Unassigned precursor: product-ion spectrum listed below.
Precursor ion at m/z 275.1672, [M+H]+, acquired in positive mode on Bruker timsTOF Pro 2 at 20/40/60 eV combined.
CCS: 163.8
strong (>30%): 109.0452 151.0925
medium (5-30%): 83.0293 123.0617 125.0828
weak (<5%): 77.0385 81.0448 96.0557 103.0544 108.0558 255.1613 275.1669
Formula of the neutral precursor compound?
C15H19FN4
Compound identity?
2-({[1-(4-fluorophenyl)-2-methylpropyl]amino}methyl)pyrimidin-4-amine
Structure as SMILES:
c1cc(F)ccc1C(NCc1nccc(N)n1)C(C)C
